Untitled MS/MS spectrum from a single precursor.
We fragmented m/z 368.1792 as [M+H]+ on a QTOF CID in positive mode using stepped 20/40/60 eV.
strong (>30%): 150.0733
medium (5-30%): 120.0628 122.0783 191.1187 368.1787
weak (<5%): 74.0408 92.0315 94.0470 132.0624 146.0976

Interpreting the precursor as [M+H]+ gives M = 368.1792 - 1.0073, i.e. 367.1719 Da.
Of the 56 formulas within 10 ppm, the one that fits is C18H23F2N3O3 (+3.2 ppm, RDBE 8).
Peak-by-peak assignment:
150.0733 C6H10F2NO+, loss of C12H14N2O2
122.0783 C5H10F2N+, loss of C13H14N2O3
120.0628 C5H8F2N+, loss of C13H16N2O3
94.0470 C3H6F2N+, loss of C15H18N2O3
Output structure O=C(NC1CCCN(c2ccccc2)C1=O)C1COCCN1CC(F)F, formula C18H23F2N3O3.
